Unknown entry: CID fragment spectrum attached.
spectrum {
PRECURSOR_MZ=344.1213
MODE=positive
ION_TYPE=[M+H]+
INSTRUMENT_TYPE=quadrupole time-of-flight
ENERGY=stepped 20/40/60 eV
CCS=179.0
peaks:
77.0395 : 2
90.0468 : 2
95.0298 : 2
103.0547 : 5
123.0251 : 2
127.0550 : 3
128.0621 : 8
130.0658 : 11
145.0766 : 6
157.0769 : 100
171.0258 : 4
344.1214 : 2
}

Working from [M+H]+: M = 344.1213 - 1.0073 = 343.1140 Da.
Formula: C18H15F2N3O2, +2.3 ppm, RDBE 12 (one of 69 candidates at 10 ppm).
Explained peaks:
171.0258 C8H5F2O2+, loss of C10H11N3
145.0766 C9H9N2+, loss of C9H7F2NO2
127.0550 C7H8FO+, loss of C11H8FN3O
Fragments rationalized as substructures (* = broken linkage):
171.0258 *C(=O)c1ccccc1OC(F)F
145.0766 *c1ccc(-n2cccn2)cc1
All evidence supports C18H15F2N3O2 with the connectivity O=C(NCc1ccc(-n2cccn2)cc1)c1ccccc1OC(F)F.
